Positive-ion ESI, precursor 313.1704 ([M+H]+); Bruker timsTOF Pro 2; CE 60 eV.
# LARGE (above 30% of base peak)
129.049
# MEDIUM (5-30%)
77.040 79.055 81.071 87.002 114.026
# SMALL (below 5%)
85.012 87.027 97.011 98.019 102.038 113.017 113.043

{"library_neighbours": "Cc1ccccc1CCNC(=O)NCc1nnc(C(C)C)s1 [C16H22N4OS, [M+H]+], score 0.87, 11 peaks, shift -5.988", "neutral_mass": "312.1620", "formula": "C14H24N4O2S", "groups": "methoxy; urea", "smiles": "COCC1(CNC(=O)NCc2nnc(C(C)C)s2)CCC1"}
